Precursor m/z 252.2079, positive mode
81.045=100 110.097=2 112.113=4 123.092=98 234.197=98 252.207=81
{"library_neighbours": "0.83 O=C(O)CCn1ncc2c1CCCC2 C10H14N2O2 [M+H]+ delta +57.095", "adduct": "[M+H]+", "formula": "C14H25N3O", "smiles": "CC(C)n1ccc(CN2CCCC2C(C)(C)O)n1", "instrument": "Bruker timsTOF Pro 2", "collision_energy": "20/40/60 eV combined", "ccs": "157.9"}
